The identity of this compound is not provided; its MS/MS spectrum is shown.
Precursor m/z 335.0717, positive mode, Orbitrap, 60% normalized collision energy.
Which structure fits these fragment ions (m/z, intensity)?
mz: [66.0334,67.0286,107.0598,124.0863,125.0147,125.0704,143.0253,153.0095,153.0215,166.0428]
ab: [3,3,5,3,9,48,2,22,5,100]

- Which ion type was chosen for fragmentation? [M+H]+
- Exact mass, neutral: 334.0655
- Elemental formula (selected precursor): C15H16ClN4OS+
- List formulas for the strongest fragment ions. 166.0428 C7H8N3S+; 153.0095 C8H6ClO+; 125.0147 C7H6Cl+
- Formula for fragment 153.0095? C8H6ClO+
- Single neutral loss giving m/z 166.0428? C8H8ClNO
- Motif-indicating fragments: 125.0147 = chlorobenzyl
- What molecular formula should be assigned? C15H15ClN4OS
- Calculate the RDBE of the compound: 10
- Groups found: amide; aniline nitrogen; benzene ring; pyrimidine; aryl chloride
- Can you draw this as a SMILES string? c1(C)cc(C)nc(NC(=S)NC(=O)c2ccc(C)cc2Cl)n1
